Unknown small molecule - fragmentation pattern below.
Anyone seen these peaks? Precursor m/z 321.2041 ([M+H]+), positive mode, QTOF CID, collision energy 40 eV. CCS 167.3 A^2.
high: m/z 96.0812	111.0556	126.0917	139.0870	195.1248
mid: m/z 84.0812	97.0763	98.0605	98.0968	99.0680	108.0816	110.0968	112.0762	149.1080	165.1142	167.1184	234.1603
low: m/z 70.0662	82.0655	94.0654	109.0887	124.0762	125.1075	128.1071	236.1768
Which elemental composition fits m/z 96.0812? C6H10N+. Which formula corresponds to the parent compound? C15H24N6O2. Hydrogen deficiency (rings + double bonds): 7. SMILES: CN(CCC#N)C(=O)CCN1CCCC(O)(Cn2ccnn2)C1. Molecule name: N-(2-cyanoethyl)-3-{3-hydroxy-3-[(1H-1,2,3-triazol-1-yl)methyl]piperidin-1-yl}-N-methylpropanamide.
